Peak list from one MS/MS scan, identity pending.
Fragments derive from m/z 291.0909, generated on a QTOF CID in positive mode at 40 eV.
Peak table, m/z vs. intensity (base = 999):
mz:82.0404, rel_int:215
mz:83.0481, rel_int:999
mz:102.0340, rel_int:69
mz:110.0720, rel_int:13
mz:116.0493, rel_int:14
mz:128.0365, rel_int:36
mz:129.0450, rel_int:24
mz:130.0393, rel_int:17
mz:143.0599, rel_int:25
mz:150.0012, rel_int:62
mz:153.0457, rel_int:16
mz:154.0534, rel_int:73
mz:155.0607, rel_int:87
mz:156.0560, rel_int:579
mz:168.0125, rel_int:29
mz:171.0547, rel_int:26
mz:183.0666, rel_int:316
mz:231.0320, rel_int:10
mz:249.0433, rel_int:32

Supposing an [M+H]+ ion, M works out to 291.0909 - 1.0073 = 290.0836 Da.
The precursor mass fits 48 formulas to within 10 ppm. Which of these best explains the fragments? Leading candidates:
C13H14N4O2S -0.4 ppm, 100%
C11H8F2N8 -1.3 ppm, 97%
C13H11FN4O3 +7.3 ppm, 98%
A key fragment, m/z 150.0012, matches C7H4NOS+ derived from C13H14N4O2S and has no counterpart in C13H11FN4O3.
Record: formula C13H14N4O2S; mass accuracy -0.4 ppm; RDBE 9; chosen by fragment support.
What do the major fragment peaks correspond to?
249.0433 C10H9N4O2S+, loss of propene (C3H6)
150.0012 C7H4NOS+, loss of C6H11N3O
102.0340 C7H4N+, loss of C6H11N3O2S
82.0404 C3H4N3+, loss of C10H11NO2S
These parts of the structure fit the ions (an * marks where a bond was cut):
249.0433 *n1nccc1NS(=O)(=O)c1ccc(C#N)cc1
102.0340 *c1ccc(C#N)cc1
82.0404 *Nc1ccnn1*
The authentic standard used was 4-cyano-N-[1-(propan-2-yl)-1H-pyrazol-5-yl]benzene-1-sulfonamide, C13H14N4O2S, SMILES CC(C)n1nccc1NS(=O)(=O)c1ccc(C#N)cc1.
